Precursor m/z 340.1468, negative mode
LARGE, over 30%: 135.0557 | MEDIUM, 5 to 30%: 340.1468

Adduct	[M-H]-
Neutral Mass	341.1540
Candidate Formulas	C19H20FN3O2 (+0.4 ppm), C16H24ClF4N (+2.2 ppm), C22H19N3O (+3.7 ppm), C12H17F2N9O (+4.9 ppm); 23 CHNOPSFCl formulas within 5 ppm
Formula	C19H20FN3O2
Smiles	NC(=O)c1ccc(NC(=O)N2CCCC2Cc2ccc(F)cc2)cc1
Instrument	Orbitrap ID-X
Collision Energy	15% (normalized)
